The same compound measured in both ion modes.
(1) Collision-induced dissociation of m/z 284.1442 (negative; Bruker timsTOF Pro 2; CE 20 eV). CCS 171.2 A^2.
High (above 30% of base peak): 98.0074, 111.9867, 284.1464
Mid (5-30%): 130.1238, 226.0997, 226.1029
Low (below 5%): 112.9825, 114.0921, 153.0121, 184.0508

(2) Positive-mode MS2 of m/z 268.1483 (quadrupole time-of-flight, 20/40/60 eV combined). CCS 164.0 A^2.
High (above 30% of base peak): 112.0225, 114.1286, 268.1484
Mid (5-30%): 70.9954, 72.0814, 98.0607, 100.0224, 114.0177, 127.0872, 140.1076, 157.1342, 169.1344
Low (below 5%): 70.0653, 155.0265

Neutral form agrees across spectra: 285.1515 from 284.1442 as [M-H]-, 285.1516 from 268.1483 as [M+H-H2O]+.
What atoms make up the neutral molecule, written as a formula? C13H23N3O2S
Fragment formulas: from the [M-H]- precursor, 226.1029 C10H16N3OS-, 153.0121 C6H5N2OS-, 130.1238 C7H16NO-, 114.0921 C6H12NO-, 98.0074 C4H4NS-
Which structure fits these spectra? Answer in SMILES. c1(C)ncc(CNC(=O)N(CC(C)(C)O)C(C)C)s1
